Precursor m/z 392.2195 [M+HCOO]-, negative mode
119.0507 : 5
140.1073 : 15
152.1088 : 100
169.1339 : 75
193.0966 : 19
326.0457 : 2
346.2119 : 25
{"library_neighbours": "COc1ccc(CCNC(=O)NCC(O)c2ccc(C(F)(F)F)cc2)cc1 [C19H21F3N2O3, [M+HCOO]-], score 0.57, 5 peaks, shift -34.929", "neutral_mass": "347.2209", "candidate_formulas": "C12H29N9OS (-0.8 ppm), C19H29N3O3 (+1.2 ppm), C15H25N9O (+8.9 ppm); 19 CHNOPSFCl formulas within 10 ppm", "formula": "C19H29N3O3", "fragments": "346.2119 C19H28N3O3-; 193.0966 C10H13N2O2-; 169.1339 C9H17N2O-; 152.1088 C9H14NO-; 140.1073 C8H14NO-", "neutral_losses": "CH2O2 (formic acid from the adduct) to 346.2119", "rdbe": "7", "smiles": "COc1ccccc1C(C)NC(=O)NCCC(=O)NC1CCCCC1", "name": "N-cyclohexyl-3-({[1-(2-methoxyphenyl)ethyl]carbamoyl}amino)propanamide", "instrument": "Bruker timsTOF Pro 2", "collision_energy": "20/40/60 eV combined", "ccs": "197.0"}
